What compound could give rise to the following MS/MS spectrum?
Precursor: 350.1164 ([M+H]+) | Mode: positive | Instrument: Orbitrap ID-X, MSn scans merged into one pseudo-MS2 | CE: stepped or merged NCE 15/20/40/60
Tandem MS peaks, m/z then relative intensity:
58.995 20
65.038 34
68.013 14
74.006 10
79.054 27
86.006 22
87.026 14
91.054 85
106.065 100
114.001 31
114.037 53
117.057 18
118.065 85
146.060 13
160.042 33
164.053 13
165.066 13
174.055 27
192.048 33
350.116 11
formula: C16H19N3O4S
class: Organoheterocyclic compounds > Lactams > Beta lactams
smiles: CC1(C)SC2C(NC(=O)C(N)c3ccccc3)C(=O)N2C1C(=O)O
name: Ampicillin
reported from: Streptomyces niveus, Streptomyces koyangensis, among others
